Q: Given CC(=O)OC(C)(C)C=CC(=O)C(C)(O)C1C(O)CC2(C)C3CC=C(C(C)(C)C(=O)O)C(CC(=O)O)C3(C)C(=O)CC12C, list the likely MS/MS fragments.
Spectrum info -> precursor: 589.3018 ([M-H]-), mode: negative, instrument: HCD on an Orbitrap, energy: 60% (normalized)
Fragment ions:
# BIG PEAKS
59.0135 / 120.0578 / 135.0813
# MID-SIZE PEAKS
85.0656
# SMALL PEAKS
109.0653 / 111.0813 / 137.0608 / 175.1123
